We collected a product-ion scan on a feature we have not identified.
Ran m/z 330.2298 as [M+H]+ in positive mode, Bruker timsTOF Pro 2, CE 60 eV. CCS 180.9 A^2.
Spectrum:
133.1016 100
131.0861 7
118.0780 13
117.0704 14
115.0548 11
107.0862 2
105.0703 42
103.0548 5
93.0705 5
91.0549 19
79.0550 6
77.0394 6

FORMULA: C18H27N5O
SMILES: C1CCC(OC)CCN1c1nnnn1Cc1c(C)cc(C)cc1C
